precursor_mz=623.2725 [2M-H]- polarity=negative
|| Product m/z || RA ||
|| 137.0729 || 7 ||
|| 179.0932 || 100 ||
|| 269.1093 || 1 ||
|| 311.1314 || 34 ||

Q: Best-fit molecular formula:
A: C14H18F2N4O2
Q: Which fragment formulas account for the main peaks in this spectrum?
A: 179.0932 C8H11N4O-
Q: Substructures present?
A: amide, pyrrolidine, pyrimidine
Q: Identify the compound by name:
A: 1-[3-(2-amino-6-hydroxypyrimidin-4-yl)pyrrolidin-1-yl]-2-(3,3-difluorocyclobutyl)ethan-1-one
Q: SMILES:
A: C1(CC(=O)N2CCC(c3cc(O)nc(N)n3)C2)CC(F)(F)C1
Q: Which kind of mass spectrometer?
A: Bruker timsTOF Pro 2
Q: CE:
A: 60 eV
Q: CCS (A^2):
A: 275.3
